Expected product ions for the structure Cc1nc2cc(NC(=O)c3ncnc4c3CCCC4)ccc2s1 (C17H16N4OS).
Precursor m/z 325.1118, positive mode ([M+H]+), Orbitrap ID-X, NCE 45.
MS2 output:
79.0210 38
133.0759 224 C8H9N2+
135.0916 475 C8H11N2+
161.0708 186 C9H9N2O+
165.0480 67 C8H9N2S+
191.0272 999 C9H7N2OS+
297.1166 22 C16H17N4S+
307.1012 71 C17H15N4S+
308.0854 27 C17H14N3OS+
325.1115 242 C17H17N4OS+
